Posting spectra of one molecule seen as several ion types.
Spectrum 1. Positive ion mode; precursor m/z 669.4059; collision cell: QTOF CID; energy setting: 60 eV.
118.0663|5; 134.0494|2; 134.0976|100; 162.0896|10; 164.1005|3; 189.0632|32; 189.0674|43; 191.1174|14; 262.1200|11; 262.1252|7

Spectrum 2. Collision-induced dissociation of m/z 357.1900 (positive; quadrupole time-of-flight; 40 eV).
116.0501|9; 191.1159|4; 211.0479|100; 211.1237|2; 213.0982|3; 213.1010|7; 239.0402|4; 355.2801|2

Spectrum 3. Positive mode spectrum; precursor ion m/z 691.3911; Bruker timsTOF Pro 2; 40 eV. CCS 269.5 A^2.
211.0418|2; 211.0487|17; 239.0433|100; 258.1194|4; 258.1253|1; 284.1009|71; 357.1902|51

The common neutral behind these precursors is 334.1993 from 669.4059 as [2M+H]+; 334.2008 from 357.1900 as [M+Na]+; 334.2009 from 691.3911 as [2M+Na]+.
Formula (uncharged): C17H26N4O3
Write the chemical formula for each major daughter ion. from the [M+Na]+ precursor, 213.1010 C11H14N2NaO+; 213.0982 C8H13N4O3+; 211.0479 C10H8N2NaO2+; 116.0501 C8H6N+
2D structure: c1ccccc1C(NCC(=O)NC(=O)NCC(C)C)C(=O)N(C)C
